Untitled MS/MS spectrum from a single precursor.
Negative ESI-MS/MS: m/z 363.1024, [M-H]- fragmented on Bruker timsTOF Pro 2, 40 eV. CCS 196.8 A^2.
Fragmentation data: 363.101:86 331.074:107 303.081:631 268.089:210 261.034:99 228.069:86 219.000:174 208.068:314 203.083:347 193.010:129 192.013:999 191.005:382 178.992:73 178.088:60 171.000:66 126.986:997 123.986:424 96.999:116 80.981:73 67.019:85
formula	C17H20N2O5S
groups	ester; amide; methoxy; furan; thiophene
smiles	COC(=O)C(CC(C)C)NC(=O)c1ccc(NC(=O)c2ccco2)s1
